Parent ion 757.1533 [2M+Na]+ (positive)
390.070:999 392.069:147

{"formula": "C19H17N3OS2", "fragments": "390.070 C19H17N3NaOS2+", "instrument": "Bruker timsTOF Pro 2", "collision_energy": "20/40/60 eV combined", "ccs": "270.4"}
